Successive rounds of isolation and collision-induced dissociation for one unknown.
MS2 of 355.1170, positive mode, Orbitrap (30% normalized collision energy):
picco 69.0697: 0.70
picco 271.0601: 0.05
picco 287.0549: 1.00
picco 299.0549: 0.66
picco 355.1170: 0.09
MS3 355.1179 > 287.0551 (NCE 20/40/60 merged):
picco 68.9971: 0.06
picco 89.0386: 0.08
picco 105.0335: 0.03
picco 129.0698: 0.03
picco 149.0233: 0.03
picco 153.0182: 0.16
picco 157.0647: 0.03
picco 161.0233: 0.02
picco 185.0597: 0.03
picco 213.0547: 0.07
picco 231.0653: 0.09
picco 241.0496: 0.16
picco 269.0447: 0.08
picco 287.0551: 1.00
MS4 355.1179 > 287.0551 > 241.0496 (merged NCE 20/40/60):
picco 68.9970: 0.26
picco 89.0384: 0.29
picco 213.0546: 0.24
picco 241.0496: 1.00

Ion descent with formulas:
C20H19O6+ -(C5H8)-> C15H11O6+ -(CH2O2)-> C14H9O4+
{"adduct": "[M+H]+", "formula": "C20H18O6", "class": "Phenylpropanoids and polyketides > Isoflavonoids", "np_class": "Shikimates and Phenylpropanoids / Isoflavonoids / Isoflavones", "smiles": "CC(C)=CCc1cc(-c2coc3cc(O)cc(O)c3c2=O)cc(O)c1O", "name": "Glycyrrhisoflavone", "reported_from": "Glycyrrhiza uralensis, Glycyrrhiza inflata"}
